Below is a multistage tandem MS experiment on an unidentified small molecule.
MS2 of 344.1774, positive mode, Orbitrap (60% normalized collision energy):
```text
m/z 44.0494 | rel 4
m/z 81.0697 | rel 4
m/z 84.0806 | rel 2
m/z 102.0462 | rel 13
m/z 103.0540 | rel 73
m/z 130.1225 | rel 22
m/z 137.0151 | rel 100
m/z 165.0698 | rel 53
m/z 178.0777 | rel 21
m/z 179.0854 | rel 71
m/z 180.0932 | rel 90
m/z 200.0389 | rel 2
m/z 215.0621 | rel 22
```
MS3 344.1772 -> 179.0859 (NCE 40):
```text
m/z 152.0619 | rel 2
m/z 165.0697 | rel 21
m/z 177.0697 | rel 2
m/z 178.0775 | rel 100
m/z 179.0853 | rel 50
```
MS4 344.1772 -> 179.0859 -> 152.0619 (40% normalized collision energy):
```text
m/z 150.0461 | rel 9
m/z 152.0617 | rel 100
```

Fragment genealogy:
C21H27ClNO+ -(C7H16ClNO)-> C14H11+ -(C2H3)-> C12H8+
{"adduct": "[M+H]+", "formula": "C21H26ClNO", "class": "Benzene and substituted derivatives / Diphenylmethanes", "name": "clemastine", "smiles": "c1(C(C)(OCCC2CCCN2C)c2ccc(Cl)cc2)ccccc1"}
